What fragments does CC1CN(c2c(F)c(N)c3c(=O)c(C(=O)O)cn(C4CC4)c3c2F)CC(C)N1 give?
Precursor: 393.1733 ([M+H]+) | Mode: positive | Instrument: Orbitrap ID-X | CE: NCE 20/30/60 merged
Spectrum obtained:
strong (>30%): 58.0652 230.0725 251.0863 292.1254 349.1831 393.1732
medium (5-30%): 84.0807 98.0963 216.0571 224.0761 231.0803 237.0832
